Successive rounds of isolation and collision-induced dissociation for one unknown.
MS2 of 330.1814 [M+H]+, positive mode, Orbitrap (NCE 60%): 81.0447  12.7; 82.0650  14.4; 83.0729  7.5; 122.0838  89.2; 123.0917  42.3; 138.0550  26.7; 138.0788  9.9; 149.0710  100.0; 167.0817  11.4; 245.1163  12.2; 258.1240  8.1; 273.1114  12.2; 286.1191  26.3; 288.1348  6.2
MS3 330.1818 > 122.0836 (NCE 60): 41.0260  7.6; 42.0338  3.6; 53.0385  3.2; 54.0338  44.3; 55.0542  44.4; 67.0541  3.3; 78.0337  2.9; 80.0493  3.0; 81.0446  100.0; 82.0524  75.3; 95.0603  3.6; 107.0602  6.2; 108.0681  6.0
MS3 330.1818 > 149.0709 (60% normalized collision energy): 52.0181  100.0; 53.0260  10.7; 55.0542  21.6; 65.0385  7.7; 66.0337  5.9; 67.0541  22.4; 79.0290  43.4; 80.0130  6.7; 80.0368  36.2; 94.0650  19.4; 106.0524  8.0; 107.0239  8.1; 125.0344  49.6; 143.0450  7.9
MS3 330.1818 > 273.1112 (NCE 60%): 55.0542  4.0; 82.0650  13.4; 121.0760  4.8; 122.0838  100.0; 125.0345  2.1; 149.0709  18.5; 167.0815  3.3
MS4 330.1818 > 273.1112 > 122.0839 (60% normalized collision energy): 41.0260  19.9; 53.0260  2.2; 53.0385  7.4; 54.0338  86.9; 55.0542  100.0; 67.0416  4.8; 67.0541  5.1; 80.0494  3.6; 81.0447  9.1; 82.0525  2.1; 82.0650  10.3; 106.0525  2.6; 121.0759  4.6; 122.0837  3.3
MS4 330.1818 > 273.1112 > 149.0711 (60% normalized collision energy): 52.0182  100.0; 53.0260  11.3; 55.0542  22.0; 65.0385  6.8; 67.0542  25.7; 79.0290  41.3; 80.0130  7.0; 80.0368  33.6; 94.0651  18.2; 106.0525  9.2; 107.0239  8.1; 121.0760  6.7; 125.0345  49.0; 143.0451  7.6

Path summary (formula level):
C18H24N3O3+ -(C11H14NO3)-> C7H10N2+
C18H24N3O3+ -(C10H15NO2)-> C8H9N2O+
C18H24N3O3+ -(C4H9)-> C14H15N3O3+ -(C7H5NO3)-> C7H10N2+
C18H24N3O3+ -(C4H9)-> C14H15N3O3+ -(C6H6NO2)-> C8H9N2O+
FORMULA: C18H23N3O3
SMILES: n1cc(C(=O)Nc2ccc(OC)c(OC(C)C)c2)n2c1CCCC2
